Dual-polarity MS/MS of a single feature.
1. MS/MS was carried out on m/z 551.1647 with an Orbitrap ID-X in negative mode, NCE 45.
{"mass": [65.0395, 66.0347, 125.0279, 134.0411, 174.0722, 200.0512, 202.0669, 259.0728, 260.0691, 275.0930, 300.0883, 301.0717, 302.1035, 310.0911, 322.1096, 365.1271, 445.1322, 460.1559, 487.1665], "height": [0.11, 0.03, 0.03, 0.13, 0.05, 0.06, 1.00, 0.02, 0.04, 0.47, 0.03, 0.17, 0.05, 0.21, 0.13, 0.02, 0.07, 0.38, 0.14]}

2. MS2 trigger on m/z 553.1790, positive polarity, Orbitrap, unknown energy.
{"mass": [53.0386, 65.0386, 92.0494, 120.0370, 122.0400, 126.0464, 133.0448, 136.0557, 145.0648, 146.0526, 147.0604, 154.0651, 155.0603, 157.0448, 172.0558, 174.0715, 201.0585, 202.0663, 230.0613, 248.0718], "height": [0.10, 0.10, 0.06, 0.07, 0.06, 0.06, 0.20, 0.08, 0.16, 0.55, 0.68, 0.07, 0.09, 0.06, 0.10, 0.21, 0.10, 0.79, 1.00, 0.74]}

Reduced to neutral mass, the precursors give 552.1720 from 551.1647 as [M-H]-, 552.1717 from 553.1790 as [M+H]+.
1. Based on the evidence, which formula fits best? C30H22F2N6O3
2. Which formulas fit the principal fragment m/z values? from the [M-H]- precursor, 487.1665 C29H20FN6O-; 445.1322 C27H17N4O3-; 275.0930 C16H11N4O-; 202.0669 C12H9FNO-; 200.0512 C12H7FNO-
3. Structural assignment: Fc1ccc(-n2c(C)ccc(C(=O)Nc3ccc(Oc4cc5cnn(C)c5cc4-c4cn[nH]c4)c(F)c3)c2=O)cc1
4. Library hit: Merestinib
